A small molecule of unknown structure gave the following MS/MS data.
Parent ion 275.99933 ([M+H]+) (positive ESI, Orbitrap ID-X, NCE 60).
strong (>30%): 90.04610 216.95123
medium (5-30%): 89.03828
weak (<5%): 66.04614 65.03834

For [M+H]+ the neutral molecule weighs 275.99933 - 1.0073 = 274.9921.
Elemental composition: C8H10IN3, +0.4 ppm, RDBE 5.
Fragment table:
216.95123 C7H6I+, loss of CH5N3
90.04610 C7H6+, loss of CH5IN3
89.03828 C7H5+, loss of CH6IN3
Fragment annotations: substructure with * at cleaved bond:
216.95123 *Cc1cccc(I)c1
90.04610 *Cc1cccc(*)c1
89.03828 *Cc1cccc(*)c1
What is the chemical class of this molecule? Benzene and substituted derivatives / Halobenzenes
The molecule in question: Iobenguane (C8H10IN3), SMILES NC(N)=NCc1cccc(I)c1.
